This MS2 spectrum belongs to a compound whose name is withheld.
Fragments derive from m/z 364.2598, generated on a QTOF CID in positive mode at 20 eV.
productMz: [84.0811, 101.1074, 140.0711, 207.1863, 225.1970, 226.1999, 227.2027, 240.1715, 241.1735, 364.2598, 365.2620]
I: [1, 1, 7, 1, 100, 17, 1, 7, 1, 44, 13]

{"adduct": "[M+H]+", "formula": "C20H33N3O3", "smiles": "CC1CN(C(=O)C2CCNC(=O)CC2)CC1NC(=O)CC1CCCCC1"}
